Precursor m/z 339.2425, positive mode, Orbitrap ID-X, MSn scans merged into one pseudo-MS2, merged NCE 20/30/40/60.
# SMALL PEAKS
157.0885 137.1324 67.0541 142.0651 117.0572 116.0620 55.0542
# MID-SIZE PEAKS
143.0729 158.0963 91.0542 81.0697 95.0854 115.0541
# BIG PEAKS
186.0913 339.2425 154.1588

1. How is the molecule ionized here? [M+H]+
2. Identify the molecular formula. C22H30N2O
3. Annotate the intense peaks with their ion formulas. 186.0913 C12H12NO+, 158.0963 C11H12N+, 154.1588 C10H20N+, 143.0729 C10H9N+, 91.0542 C7H7+
4. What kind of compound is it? Organoheterocyclic compounds > Quinolines and derivatives
5. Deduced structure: Cc1[nH]c2c(C)cccc2c(=O)c1CN1CC2(C)CC1CC(C)(C)C2
